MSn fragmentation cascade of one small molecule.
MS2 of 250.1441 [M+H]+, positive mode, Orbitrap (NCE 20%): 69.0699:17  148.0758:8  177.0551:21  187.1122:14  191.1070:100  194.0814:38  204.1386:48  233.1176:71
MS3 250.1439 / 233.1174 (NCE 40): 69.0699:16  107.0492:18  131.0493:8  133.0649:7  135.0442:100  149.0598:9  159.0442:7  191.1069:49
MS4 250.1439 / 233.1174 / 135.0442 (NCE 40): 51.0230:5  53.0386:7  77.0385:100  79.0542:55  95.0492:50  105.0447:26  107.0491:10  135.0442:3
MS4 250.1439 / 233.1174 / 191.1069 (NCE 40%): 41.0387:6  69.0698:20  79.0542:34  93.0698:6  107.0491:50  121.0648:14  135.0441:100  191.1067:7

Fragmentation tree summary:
C14H20NO3+, minus H3N gives C14H17O3+, minus C6H10O gives C8H7O2+
C14H20NO3+, minus H3N gives C14H17O3+, minus C2H2O gives C12H15O2+
{"formula": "C14H19NO3", "class": "Organic acids and derivatives > Carboxylic acids and derivatives > Amino acids, peptides, and analogues", "name": "3-dimethylallyl-l-tyrosine", "smiles": "CC(C)=CCc1cc(CC(N)C(=O)O)ccc1O"}
